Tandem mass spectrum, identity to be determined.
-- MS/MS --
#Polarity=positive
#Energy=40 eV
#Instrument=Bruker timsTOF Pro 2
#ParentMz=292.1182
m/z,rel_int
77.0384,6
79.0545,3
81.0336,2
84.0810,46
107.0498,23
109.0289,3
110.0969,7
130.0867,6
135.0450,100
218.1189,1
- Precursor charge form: [M+H]+
- Neutral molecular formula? C15H17NO5
- Please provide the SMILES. O=C(O)C1CCCCN1C(=O)C1COc2ccccc2O1
